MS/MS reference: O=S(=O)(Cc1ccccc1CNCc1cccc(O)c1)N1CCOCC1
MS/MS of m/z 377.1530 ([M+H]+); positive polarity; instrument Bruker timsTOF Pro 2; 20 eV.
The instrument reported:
- TALL [> 30 %]: 107.0501 377.1542
- MEDIUM [5–30 %]: 190.1234 224.1082 226.1238 242.1186 290.0856
- SHORT [≤ 5 %]: 88.0764 105.0706 118.0657 182.0276 209.0969 225.1151
